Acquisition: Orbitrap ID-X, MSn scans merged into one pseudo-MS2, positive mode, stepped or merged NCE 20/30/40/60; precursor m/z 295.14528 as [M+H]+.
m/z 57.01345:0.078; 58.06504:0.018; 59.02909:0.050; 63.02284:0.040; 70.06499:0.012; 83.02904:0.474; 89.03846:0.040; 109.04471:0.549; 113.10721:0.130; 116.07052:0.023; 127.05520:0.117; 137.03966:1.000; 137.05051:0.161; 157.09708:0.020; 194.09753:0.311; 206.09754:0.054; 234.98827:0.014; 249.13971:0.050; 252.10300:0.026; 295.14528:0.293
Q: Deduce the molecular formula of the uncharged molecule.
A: C15H19FN2O3
Q: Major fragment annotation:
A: 249.13971 C14H18FN2O+; 206.09754 C12H13FNO+; 194.09753 C11H13FNO+; 137.03966 C8H6FO+; 113.10721 C6H13N2+; 109.04471 C7H6F+; 89.03846 C7H5+
Q: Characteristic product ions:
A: 109.04471 = fluorobenzyl
Q: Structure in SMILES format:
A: Cc1cc(C(=O)N2CCCN(CC(=O)O)CC2)ccc1F
